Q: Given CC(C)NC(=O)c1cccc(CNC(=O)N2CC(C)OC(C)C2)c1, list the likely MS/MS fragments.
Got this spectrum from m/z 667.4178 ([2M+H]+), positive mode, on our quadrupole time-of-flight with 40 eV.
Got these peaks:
strong (>30%): 116.108 219.113 275.139 334.213
medium (5-30%): 114.092
weak (<5%): 98.098
